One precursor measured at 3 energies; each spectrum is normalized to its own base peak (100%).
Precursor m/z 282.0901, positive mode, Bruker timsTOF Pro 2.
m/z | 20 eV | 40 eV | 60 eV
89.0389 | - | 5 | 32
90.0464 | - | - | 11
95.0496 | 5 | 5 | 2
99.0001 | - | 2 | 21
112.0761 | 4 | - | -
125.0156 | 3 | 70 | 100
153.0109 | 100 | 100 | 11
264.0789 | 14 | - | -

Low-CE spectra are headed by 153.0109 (C8H6ClO+); high-CE spectra are headed by 125.0156 (C7H6Cl+).
1. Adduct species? [M+H]+
2. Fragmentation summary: 264.0789 C14H15ClNO2+; 153.0109 C8H6ClO+; 125.0156 C7H6Cl+; 90.0464 C7H6+; 89.0389 C7H5+
3. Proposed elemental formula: C14H16ClNO3
4. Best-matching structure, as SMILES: c1(Cl)ccc(C(=O)NC2CCCC2C(=O)O)c(C)c1
5. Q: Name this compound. rac-(1R,2S)-2-(4-chloro-2-methylbenzamido)cyclopentane-1-carboxylic acid
